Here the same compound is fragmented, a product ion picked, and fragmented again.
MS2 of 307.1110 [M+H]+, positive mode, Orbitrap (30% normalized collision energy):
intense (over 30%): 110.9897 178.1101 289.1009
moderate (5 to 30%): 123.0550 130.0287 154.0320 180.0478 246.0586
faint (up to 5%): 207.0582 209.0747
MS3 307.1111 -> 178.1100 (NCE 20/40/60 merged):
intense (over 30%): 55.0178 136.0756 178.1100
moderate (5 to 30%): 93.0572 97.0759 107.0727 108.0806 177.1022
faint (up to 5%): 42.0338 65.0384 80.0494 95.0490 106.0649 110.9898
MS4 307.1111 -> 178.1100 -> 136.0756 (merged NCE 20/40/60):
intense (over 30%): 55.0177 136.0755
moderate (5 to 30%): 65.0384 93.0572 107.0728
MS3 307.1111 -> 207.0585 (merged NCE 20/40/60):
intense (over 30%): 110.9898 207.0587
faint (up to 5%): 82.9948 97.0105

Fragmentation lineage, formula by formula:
C15H19N2O3S+ -(C5H5O2S)-> C10H14N2O+ -(C2H4N)-> C8H10NO+
C15H19N2O3S+ -(C5H8O2)-> C10H11N2OS+
1. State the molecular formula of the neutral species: C15H18N2O3S
2. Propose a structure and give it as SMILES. O=C(c1cccs1)N1CCN(CC(O)c2ccco2)CC1
